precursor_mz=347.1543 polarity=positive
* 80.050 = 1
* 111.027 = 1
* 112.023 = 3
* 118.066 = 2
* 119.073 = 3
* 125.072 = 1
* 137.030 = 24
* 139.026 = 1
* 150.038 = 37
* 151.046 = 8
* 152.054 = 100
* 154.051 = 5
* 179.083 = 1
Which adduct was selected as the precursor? [M+H]+. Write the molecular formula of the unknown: C17H22N4O2S. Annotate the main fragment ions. 152.054 C8H10NS+; 151.046 C8H9NS+; 150.038 C8H8NS+; 137.030 C7H7NS+; 112.023 C5H6NS+. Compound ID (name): 3-[cyclopropyl(4-methyl-1,3-thiazol-2-yl)methyl]-1-[(2-ethoxypyridin-4-yl)methyl]urea. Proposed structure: CCOc1cc(CNC(=O)NC(c2nc(C)cs2)C2CC2)ccn1. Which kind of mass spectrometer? Bruker timsTOF Pro 2. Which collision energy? 40 eV. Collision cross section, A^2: 183.0.
